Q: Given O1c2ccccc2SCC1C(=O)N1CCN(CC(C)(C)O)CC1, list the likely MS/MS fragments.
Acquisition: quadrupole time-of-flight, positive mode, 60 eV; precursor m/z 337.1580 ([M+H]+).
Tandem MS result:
```
79.0548 23 [C6H7+]
81.0333 7 [C5H5O+]
81.0710 16 [C6H9+]
82.0655 44 [C5H8N+]
94.0653 11 [C6H8N+]
96.0814 25 [C6H10N+]
97.0765 13 [C5H9N2+]
98.0604 17 [C5H8NO+]
98.0967 84 [C6H12N+]
107.0496 32 [C7H7O+]
118.0417 24 [C8H6O+]
123.0266 49 [C7H7S+]
124.0764 83 [C7H10NO+]
133.0117 19 [C8H5S+]
136.0765 10 [C8H10NO+]
141.1394 52 [C8H17N2+]
151.0220 100 [C8H7OS+]
152.1078 54 [C9H14NO+]
195.1501 14 [C11H19N2O+]
```
Collision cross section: 180.2
